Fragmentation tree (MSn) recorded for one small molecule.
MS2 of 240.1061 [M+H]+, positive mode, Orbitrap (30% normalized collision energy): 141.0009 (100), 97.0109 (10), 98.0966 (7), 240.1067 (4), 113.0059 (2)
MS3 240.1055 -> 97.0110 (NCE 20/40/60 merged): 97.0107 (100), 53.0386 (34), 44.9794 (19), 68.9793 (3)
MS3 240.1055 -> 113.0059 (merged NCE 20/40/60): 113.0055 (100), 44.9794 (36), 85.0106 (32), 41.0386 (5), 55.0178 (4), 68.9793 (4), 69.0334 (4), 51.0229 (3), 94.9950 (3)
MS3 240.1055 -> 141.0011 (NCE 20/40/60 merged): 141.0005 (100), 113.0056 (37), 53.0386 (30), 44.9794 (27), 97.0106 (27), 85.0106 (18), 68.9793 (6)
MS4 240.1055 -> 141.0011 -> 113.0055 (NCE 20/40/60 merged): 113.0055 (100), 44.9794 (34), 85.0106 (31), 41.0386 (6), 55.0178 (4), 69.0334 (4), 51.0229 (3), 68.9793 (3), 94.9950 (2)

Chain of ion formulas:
C12H18NO2S+ -(C7H13NO2)-> C5H5S+
C12H18NO2S+ -(C7H13NO)-> C5H5OS+
C12H18NO2S+ -(C6H13N)-> C6H5O2S+ -(CO)-> C5H5OS+
- Neutral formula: C12H17NO2S
- SMILES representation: CC1CCCCN1Cc1ccc(C(=O)O)s1
